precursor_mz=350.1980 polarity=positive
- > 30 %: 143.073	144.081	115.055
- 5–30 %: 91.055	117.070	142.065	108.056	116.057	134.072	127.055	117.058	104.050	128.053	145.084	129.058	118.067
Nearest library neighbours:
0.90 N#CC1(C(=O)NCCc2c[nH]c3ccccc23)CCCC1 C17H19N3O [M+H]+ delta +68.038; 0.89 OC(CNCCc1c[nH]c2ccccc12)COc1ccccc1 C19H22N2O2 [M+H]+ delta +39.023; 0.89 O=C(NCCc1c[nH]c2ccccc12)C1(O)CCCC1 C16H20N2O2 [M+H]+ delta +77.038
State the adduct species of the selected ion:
[M+H]+
Monoisotopic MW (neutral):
349.1903
Candidate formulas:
C20H23N5O (+1.3 ppm), C9H26ClF2N9O (-2.8 ppm), C15H23F4N5 (+5.1 ppm), C14H25F2N5O3 (-5.2 ppm), C9H25F2N7O5 (+6.3 ppm); 30 CHNOPSFCl formulas within 10 ppm
Elemental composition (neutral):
C20H23N5O
Formula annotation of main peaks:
144.081 C10H10N+; 143.073 C10H9N+; 142.065 C10H8N+; 134.072 C7H8N3+; 127.055 C10H7+; 117.058 C8H7N+; 115.055 C9H7+; 108.056 C5H6N3+
What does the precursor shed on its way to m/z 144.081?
C10H14N4O
Functional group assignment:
amide; aniline nitrogen; benzene ring; piperidine; pyrimidine
Structure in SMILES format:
O=C(NC1CCN(c2ncccn2)CC1)c1cccc(N2CC=CC2)c1
Instrument:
Bruker timsTOF Pro 2
Which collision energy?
60 eV
Collision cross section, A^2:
188.7
